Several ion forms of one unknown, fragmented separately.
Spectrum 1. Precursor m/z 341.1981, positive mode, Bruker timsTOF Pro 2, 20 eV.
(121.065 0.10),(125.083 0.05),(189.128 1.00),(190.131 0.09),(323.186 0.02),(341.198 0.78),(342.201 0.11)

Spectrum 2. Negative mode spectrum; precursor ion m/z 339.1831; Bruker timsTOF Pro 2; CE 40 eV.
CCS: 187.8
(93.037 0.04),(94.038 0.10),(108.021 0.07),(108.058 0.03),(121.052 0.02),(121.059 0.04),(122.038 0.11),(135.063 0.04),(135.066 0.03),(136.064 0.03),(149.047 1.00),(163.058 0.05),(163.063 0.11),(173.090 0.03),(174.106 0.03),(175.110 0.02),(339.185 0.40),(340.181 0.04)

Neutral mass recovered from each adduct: 340.1908 from 341.1981 as [M+H]+; 340.1904 from 339.1831 as [M-H]-.
FORMULA	C19H24N4O2
FRAGMENTS	from the [M+H]+ precursor, 189.128 C13H17O+, 125.083 C5H9N4+, 121.065 C8H9O+
SMILES	COc1ccc(C2(C(=O)NCc3nccc(N)n3)CCCCC2)cc1
NAME	N-[(4-aminopyrimidin-2-yl)methyl]-1-(4-methoxyphenyl)cyclohexane-1-carboxamide
